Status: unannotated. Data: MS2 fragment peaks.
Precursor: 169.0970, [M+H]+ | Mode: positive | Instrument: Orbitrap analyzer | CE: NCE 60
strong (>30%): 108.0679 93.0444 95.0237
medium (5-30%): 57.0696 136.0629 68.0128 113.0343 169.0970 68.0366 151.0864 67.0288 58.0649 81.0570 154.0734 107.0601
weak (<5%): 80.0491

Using [M+H]+, the arithmetic 169.0970 - 1.0073 gives 168.0897 Da for M.
The 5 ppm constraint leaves C8H12N2O2 alone (-0.9 ppm, RDBE 4).
Explaining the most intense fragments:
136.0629 C7H8N2O+, loss of CH5O
108.0679 C6H8N2+, loss of C2H5O2
95.0237 C4H3N2O+, loss of C4H10O
93.0444 C5H5N2+, loss of C3H8O2
57.0696 C4H9+, loss of C4H4N2O2; butyl cation
Spectrum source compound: CC(C)(C)c1[nH]cnc1C(=O)O, C8H12N2O2.
